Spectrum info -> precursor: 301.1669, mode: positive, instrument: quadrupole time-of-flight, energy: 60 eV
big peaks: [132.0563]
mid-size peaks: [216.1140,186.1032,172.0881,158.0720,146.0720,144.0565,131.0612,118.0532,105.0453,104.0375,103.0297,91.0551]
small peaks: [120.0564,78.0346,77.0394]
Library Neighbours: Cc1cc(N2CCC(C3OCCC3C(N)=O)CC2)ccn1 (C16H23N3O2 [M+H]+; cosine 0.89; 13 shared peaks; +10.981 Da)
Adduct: [M+H]+
Formula: C16H20N4O2
Fragments: 132.0563 C7H6N3+, 105.0453 C6H5N2+, 104.0375 C6H4N2+
Groups: amide, nitrile, pyridine, piperidine
Smiles: N#Cc1cc(N2CCC(C3OCCC3C(N)=O)CC2)ccn1
